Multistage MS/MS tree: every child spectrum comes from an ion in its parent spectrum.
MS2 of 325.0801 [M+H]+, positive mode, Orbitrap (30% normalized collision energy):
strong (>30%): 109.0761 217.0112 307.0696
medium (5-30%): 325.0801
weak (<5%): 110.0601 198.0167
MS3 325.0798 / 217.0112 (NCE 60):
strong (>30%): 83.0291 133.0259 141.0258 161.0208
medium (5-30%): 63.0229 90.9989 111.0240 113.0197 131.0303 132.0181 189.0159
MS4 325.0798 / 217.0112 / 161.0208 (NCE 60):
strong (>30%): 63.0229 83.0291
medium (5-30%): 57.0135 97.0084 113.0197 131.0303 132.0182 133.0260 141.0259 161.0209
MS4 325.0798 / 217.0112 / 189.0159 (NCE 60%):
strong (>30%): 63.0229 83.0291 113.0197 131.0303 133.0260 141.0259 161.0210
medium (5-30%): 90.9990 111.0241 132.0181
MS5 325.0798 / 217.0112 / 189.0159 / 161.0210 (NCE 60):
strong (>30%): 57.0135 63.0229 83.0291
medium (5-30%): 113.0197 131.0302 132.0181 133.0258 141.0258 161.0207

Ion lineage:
C15H12F3N2O3+, minus C6H8N2 gives C9H4F3O3+, minus C2O2 gives C7H4F3O+
C15H12F3N2O3+, minus C6H8N2 gives C9H4F3O3+, minus CO gives C8H4F3O2+, minus CO gives C7H4F3O+
{"formula": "C15H11F3N2O3", "smiles": "Cc1cccc(NC(=O)c2ccc(C(F)(F)F)cc2C(=O)O)n1", "name": "2-((6-Methylpyridin-2-yl)carbamoyl)-5-(trifluoromethyl)benzoic acid"}
